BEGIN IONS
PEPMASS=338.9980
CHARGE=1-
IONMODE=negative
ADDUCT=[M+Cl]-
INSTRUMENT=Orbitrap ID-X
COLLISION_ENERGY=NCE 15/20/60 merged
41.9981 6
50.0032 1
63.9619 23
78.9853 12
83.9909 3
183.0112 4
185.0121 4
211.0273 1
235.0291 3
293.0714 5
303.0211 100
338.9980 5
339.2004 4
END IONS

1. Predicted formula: C11H13ClN2O4S
2. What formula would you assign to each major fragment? 303.0211 C11H12ClN2O4S-; 78.9853 CH3O2S-; 63.9619 O2S-
3. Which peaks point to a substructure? 41.9981 = cyanate
4. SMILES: COc1ncc(C(=O)NC2CCS(=O)(=O)C2)cc1Cl
